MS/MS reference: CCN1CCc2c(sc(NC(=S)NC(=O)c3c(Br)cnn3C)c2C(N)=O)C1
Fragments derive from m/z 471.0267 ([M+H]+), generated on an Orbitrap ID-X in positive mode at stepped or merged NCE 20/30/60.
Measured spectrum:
Tall, > 30 %: [58.0649 [C3H8N+], 268.0574 [C11H14N3OS2+], 210.9996 [C8H7N2OS2+], 170.0266, 266.0415 [C11H12N3OS2+]]
Medium, 5–30 %: [169.0430 [C7H9N2OS+], 186.9498 [C5H4BrN2O+], 152.0161 [C7H6NOS+], 225.0688, 413.9695 [C13H13BrN5O2S2+], 207.0583 [C10H11N2OS+], 186.0043, 168.9774, 193.9724 [C8H4NOS2+], 179.0633 [C9H11N2S+], 249.0146 [C11H9N2OS2+]]
